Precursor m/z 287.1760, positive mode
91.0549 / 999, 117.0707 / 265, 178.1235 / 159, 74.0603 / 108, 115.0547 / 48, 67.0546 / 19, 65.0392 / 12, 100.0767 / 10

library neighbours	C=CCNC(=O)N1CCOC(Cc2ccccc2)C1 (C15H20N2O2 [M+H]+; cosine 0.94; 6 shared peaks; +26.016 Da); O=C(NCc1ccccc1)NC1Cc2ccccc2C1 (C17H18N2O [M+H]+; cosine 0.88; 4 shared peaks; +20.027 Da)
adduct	[M+H]+
formula	C17H22N2O2
diagnostic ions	91.0549 = benzyl/tropylium
smiles	c1ccccc1CC1CN(C(=O)NC2CC=CC2)CCO1
instrument	Bruker timsTOF Pro 2
collision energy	40 eV
ccs	167.8
